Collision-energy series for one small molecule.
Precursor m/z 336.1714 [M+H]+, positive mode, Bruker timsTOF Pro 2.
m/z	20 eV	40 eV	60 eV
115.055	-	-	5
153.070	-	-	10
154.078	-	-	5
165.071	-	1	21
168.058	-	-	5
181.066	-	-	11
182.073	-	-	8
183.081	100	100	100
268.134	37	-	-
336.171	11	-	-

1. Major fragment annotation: 268.134 C17H18NO2+, 183.081 C13H11O+, 181.066 C13H9O+, 165.071 C13H9+, 153.070 C12H9+
2. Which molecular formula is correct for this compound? C20H21N3O2
3. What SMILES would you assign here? c1(-c2ccc(CNC(=O)CCCn3ccnc3)cc2)ccc(O)cc1
